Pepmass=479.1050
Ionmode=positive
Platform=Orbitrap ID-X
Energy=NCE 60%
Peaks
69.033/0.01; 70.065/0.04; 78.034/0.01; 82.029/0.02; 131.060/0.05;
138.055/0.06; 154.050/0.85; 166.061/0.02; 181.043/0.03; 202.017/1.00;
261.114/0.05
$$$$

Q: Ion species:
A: [M+H]+
Q: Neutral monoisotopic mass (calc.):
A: 478.0981
Q: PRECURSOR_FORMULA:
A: C20H23N4O6S2+
Q: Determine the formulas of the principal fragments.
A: 202.017 C7H8NO4S+; 138.055 C7H8NO2+; 70.065 C4H8N+
Q: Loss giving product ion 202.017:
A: C13H15N3O2S
Q: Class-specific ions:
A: 70.065 = pyrrolinium (proline/pyrrolidine immonium)
Q: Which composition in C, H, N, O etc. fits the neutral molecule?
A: C20H22N4O6S2
Q: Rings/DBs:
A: 12
Q: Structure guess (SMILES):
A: COC(=O)c1cc(S(=O)(=O)N2CCCC2C(=O)Nc2nc3ccc(OC)cc3s2)cn1C
